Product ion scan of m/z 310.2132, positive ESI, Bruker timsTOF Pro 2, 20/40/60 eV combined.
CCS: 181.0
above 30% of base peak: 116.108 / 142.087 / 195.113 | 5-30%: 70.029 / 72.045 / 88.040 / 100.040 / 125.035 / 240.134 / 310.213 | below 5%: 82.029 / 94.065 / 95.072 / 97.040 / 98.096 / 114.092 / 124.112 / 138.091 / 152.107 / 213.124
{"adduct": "[M+H]+", "formula": "C16H27N3O3", "smiles": "CCC(CC)c1cc(CNC(=O)N2CCOCC2CC)on1"}
